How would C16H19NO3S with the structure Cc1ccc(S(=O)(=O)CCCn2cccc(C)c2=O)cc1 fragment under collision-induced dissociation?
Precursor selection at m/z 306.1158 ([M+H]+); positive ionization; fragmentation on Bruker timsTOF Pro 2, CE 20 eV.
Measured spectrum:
91.0546 3% "C7H7+"; 150.0924 21% "C9H12NO+"; 155.0169 15% "C7H7O2S+"; 197.0641 100% "C10H13O2S+"; 306.1166 100% "C16H20NO3S+"
Ion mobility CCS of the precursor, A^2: 168.1
